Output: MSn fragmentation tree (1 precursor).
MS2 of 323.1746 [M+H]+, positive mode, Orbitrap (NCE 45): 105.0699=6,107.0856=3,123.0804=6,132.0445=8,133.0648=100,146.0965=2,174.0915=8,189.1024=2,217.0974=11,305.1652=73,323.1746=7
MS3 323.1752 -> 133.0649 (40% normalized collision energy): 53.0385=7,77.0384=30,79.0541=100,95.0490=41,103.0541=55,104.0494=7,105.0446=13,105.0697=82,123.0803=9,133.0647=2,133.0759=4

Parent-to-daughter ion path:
C20H23N2O2+ -(C11H14N2O)-> C9H9O+
FORMULA	C20H22N2O2
SMILES	Cc1cc(C)cc(C(=O)Nc2cccc(N3CCCCC3=O)c2)c1
